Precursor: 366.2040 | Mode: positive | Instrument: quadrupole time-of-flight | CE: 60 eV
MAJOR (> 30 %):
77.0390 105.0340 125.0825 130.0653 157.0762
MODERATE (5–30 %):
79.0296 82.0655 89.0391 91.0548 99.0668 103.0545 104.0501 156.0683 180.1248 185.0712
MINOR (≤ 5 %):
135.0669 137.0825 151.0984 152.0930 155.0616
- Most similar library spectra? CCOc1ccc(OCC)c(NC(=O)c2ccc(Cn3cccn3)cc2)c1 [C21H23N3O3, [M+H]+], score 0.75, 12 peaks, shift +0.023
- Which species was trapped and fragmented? [M+H]+
- Which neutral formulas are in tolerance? C21H26F3NO (+0.2 ppm), C19H23N7O (+0.9 ppm), C19H31N3S2 (+2.1 ppm), C15H31N3O5S (-4.7 ppm), C18H30ClF2NO2 (+9.3 ppm); 44 CHNOPSFCl formulas within 10 ppm
- Neutral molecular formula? C19H23N7O
- Ion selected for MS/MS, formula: C19H24N7O+
- Structure, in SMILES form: Cn1[nH]c(C2CCN(C(=O)c3ccc(Cn4cccn4)cc3)CC2)nc1=N
